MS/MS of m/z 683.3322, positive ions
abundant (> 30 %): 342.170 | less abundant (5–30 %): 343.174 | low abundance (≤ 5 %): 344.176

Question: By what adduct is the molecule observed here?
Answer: [2M+H]+
Question: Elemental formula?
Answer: C20H23NO4
Question: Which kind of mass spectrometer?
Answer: Bruker timsTOF Pro 2
Question: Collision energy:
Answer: 20 eV
Question: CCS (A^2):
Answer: 261.3
